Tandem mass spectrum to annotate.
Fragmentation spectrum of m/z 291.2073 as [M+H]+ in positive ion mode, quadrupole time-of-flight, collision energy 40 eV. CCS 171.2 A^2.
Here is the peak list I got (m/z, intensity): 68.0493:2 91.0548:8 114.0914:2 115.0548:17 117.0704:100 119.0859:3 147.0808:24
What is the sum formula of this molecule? C17H26N2O2
Putative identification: rac-1-[(3R,4S)-1-[(3,4-dihydro-1H-2-benzopyran-5-yl)methyl]-4-ethoxypyrrolidin-3-yl]methanamine
Give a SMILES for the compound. CCOC1CN(Cc2cccc3c2CCOC3)CC1CN
